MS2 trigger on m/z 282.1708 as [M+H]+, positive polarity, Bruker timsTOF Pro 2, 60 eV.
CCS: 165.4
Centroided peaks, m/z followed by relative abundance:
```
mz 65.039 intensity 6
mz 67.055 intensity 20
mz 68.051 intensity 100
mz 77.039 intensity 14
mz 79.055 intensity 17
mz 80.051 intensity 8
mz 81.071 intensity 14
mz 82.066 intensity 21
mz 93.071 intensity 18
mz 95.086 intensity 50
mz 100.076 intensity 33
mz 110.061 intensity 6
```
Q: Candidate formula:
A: C15H23NO4
Q: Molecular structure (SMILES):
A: COC1CC(CC(=O)O)N(C(=O)CC2=CCCCC2)C1
